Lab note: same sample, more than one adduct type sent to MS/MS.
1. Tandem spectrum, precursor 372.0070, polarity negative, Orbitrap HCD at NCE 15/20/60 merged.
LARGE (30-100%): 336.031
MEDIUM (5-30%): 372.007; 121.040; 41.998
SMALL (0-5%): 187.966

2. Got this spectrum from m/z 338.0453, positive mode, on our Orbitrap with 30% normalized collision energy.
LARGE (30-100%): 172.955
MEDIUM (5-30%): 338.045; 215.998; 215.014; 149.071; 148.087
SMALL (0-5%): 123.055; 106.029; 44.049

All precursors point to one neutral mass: 337.0376 from 372.0070 as [M+Cl]-; 337.0380 from 338.0453 as [M+H]+.
{"formula": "C15H13Cl2N3O2", "fragments": "from the [M+Cl]- precursor, 336.031 C15H12Cl2N3O2-, 41.998 CNO-", "smiles": "O=C(NCCNC(=O)c1ccc(Cl)c(Cl)c1)c1ccncc1"}
